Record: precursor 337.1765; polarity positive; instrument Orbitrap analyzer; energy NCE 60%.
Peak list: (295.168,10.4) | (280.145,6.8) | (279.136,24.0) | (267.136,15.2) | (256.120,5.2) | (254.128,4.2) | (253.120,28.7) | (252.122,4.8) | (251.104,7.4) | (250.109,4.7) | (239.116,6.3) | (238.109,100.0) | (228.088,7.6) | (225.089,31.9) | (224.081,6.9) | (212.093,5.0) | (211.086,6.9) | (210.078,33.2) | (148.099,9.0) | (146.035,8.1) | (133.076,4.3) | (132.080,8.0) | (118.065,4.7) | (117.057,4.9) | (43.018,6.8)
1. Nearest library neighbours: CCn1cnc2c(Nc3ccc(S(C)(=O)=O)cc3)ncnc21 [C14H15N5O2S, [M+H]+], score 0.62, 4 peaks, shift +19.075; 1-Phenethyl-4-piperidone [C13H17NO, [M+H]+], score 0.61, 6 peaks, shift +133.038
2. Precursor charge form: [M+H]+
3. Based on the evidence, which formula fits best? C18H20N6O
4. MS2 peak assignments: 279.136 C15H15N6+; 267.136 C14H15N6+; 253.120 C13H13N6+; 251.104 C13H11N6+; 238.109 C13H12N5+; 210.078 C11H8N5+; 148.099 C9H12N2+; 132.080 C9H10N+
5. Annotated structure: CCn1cnc2c(Nc3ccc(N(C(C)=O)C4CC4)cc3)ncnc21
